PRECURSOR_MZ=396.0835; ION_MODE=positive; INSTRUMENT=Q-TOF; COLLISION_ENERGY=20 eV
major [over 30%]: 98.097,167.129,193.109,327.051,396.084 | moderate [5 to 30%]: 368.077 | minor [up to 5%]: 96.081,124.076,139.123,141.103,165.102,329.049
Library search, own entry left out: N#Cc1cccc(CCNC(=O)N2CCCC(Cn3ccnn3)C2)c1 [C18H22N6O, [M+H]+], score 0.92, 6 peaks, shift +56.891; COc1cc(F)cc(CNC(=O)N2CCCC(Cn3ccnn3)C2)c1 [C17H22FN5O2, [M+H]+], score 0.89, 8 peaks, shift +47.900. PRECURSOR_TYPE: [M+H]+. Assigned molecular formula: C16H19BrFN5O. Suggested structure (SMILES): n1ccn(CC2CCCN(C(=O)NCc3cc(F)ccc3Br)C2)n1.
